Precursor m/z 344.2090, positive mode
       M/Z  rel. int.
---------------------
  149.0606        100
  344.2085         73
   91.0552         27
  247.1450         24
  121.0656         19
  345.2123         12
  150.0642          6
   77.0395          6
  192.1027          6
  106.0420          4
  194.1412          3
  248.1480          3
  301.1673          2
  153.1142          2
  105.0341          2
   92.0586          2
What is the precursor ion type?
[M+H]+
Anyone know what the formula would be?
C18H25N5O2
Any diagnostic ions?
77.0395 = phenyl
Unsaturation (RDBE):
9
What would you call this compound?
1-[(5-ethyl-1H-1,2,4-triazol-3-yl)methyl]-4-(3-methoxy-4-methylbenzoyl)piperazine
Candidate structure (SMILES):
CCc1nc(CN2CCN(C(=O)c3ccc(C)c(OC)c3)CC2)n[nH]1
MS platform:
Bruker timsTOF Pro 2
Collision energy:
20/40/60 eV combined
Collision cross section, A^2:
193.9
